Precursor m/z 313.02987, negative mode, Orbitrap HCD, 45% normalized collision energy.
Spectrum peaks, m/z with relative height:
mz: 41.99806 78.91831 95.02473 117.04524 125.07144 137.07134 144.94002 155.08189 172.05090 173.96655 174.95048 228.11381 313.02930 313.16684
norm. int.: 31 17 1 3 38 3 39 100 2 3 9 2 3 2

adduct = [M-H]-
formula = C11H15BrN4O2
fragments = 155.08189 C7H11N2O2-; 144.94002 C3H2BrN2-; 125.07144 C6H9N2O-
smiles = Brc1cn[nH]c1CNC(=O)C12CNCC1COC2
